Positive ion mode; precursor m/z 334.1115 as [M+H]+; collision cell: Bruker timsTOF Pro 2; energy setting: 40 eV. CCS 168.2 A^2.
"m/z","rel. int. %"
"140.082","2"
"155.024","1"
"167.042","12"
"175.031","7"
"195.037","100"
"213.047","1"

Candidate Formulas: C15H13F2N5O2 (+1.5 ppm), C10H14ClF2N9 (+4.0 ppm), C15H16FN5OS (-5.2 ppm), C16H22Cl2FNO (-6.1 ppm), C14H15N5O5 (-9.3 ppm); 68 CHNOPSFCl formulas within 10 ppm
Formula: C15H13F2N5O2
Fragments: 167.042 C8H5F2N2+
Smiles: O=C1CCC(c2noc(-c3cccc4[nH]c(C(F)F)nc34)n2)CN1
